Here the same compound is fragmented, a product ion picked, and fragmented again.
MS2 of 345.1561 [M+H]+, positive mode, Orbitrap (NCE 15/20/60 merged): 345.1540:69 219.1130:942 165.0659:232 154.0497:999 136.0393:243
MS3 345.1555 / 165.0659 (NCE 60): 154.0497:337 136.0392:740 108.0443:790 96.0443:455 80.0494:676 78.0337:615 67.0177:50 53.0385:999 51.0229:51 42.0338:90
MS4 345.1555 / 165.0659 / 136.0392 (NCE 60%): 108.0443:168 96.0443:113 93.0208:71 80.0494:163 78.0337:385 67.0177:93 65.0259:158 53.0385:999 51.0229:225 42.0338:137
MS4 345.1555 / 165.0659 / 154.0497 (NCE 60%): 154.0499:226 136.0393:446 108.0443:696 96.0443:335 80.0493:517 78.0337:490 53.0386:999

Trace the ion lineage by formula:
C17H21N4O4+, minus C9H12N2O2 gives C8H9N2O2+, minus CH3N gives C7H6NO2+
Formula	C17H20N4O4
Smiles	COc1nccnc1OC1CCCN(C(=O)c2cccn(C)c2=O)C1
